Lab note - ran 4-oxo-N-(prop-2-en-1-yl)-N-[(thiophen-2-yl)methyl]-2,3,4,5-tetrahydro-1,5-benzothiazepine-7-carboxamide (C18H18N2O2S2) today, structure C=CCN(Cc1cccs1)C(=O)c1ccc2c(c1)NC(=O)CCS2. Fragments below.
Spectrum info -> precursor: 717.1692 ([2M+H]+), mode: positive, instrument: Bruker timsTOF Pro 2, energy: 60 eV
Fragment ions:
97.0107 <1000>[C5H5S+]  206.0274 <893>[C10H8NO2S+]  208.0249 <56>
CCS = 258.2
